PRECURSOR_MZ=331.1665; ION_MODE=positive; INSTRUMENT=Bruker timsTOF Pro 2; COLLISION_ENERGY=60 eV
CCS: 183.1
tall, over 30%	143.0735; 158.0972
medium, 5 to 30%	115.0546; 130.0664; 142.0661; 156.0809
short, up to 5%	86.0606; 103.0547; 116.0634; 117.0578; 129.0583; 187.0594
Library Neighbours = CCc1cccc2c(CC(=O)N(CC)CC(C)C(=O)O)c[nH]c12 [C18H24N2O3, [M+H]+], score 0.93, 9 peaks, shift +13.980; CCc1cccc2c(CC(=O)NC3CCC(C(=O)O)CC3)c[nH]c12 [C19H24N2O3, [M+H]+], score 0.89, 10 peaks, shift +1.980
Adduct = [M+H]+
Candidate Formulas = C12H24F2N2O6 (-3.1 ppm), C18H22N2O4 (+3.8 ppm), C11H19FN8O3 (+8.5 ppm); 48 CHNOPSFCl formulas within 10 ppm
Formula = C18H22N2O4
Diagnostic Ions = 130.0664 = indolylmethyl (quinolinium)
Smiles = CCc1cccc2c(CC(=O)N3CCOC(CC(=O)O)C3)c[nH]c12
Name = 2-{4-[2-(7-ethyl-1H-indol-3-yl)acetyl]morpholin-2-yl}acetic acid
